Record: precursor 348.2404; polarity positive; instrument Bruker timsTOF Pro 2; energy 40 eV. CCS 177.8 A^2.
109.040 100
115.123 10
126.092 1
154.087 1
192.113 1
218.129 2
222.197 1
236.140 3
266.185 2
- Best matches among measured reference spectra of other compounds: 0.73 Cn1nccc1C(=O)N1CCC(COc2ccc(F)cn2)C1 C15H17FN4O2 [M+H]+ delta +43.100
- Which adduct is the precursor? [M+H]+
- Possible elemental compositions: C18H29N5O2 (+2.9 ppm), C15H30F5N3 (-8.3 ppm), C23H29N3 (-8.7 ppm); 13 CHNOPSFCl formulas within 10 ppm
- Molecular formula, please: C18H29N5O2
- Note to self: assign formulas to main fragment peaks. 115.123 C6H15N2+; 109.040 C5H5N2O+
- Elucidated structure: n1(C)cc(C(=O)N2CCC(CC(=O)N3CCN(CC)CC3)CC2)cn1
- What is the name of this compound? 1-(4-ethylpiperazin-1-yl)-2-[1-(1-methyl-1H-pyrazole-4-carbonyl)piperidin-4-yl]ethan-1-one
